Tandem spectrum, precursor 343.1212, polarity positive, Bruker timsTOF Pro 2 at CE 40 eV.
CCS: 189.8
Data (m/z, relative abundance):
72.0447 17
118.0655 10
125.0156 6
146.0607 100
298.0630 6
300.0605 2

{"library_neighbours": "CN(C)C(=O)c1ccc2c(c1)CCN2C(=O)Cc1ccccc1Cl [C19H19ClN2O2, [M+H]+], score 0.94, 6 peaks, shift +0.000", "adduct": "[M+H]+", "formula": "C19H19ClN2O2", "fragments": "298.0630 C17H13ClNO2+, 146.0607 C9H8NO+, 125.0156 C7H6Cl+, 118.0655 C8H8N+, 72.0447 C3H6NO+", "smiles": "CN(C)C(=O)c1ccc2c(c1)CCN2C(=O)Cc1ccc(Cl)cc1"}
